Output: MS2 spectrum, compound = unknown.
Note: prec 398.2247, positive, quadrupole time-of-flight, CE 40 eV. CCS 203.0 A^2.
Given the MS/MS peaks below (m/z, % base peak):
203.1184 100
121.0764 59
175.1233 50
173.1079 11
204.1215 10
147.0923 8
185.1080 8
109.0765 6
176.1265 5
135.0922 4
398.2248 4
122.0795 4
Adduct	[M+H]+
Neutral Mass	397.2166
Precursor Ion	C23H29FN3O2+
Fragments	203.1184 C12H15N2O+, 175.1233 C11H15N2+, 173.1079 C11H13N2+, 135.0922 C8H11N2+, 121.0764 C7H9N2+, 109.0765 C6H9N2+
Formula	C23H28FN3O2
Rdbe	11
Groups	amide, aniline nitrogen, benzene ring, pyridine, piperidine, aryl fluoride
Name	2-{4-[4-(4-fluorophenoxy)piperidine-1-carbonyl]piperidin-1-yl}-5-methylpyridine
Smiles	Cc1ccc(N2CCC(C(=O)N3CCC(Oc4ccc(F)cc4)CC3)CC2)nc1
